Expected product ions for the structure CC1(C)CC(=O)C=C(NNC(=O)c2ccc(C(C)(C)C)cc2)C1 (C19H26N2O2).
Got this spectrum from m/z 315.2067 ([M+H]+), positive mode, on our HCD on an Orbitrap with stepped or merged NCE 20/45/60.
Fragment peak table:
m/z	intensité
57.0697	3
68.0129	10
69.0696	4
71.0853	6
83.0489	2
91.0540	2
96.0806	2
105.0697	2
110.0963	3
111.0802	3
124.0754	3
138.0912	11
139.0500	5
144.0442	6
146.0724	5
161.0959	62
178.1227	4
315.2067	100
